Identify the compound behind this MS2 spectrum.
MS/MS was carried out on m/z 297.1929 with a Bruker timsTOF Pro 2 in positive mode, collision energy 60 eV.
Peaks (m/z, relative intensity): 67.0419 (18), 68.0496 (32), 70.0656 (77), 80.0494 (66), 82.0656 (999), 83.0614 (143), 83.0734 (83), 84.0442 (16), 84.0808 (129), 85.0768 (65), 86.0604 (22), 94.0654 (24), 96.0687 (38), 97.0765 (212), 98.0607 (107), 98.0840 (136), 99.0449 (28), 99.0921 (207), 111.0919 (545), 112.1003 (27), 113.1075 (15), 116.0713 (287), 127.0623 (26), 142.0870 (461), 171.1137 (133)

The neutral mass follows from [M+H]+ as 297.1929 - 1.0073 = 296.1856 Da.
Mass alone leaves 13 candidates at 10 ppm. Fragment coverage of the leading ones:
C14H24N4O3 +2.6 ppm, 100%
C12H21FN8 -5.7 ppm, 76%
C8H25N8O2P +6.1 ppm, 98%
C9H22F2N8O -9.6 ppm, 81%
C14H24N4O3 (+2.6 ppm, RDBE 5) gives the best fit to the product ions.
Taking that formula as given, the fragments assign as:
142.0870 C7H12NO2+, loss of C7H13N3O
116.0713 C5H10NO2+, loss of C9H15N3O
111.0919 C6H11N2+, loss of C8H14N2O3
99.0921 C5H11N2+, loss of C9H14N2O3
97.0765 C5H9N2+, loss of C9H16N2O3
83.0614 C4H7N2+, loss of C10H18N2O3
82.0656 C5H8N+, loss of C9H17N3O3
Fragment-to-structure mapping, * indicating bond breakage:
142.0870 *CCN(CC*)C(=O)COC
99.0921 *CN1CCN(*)CC1
97.0765 *CN1CCN(*)CC1
83.0614 *N1CCN(*)CC1
Answer: C14H24N4O3, COCC(=O)N1CCN(Cc2nnc(C(C)(C)C)o2)CC1
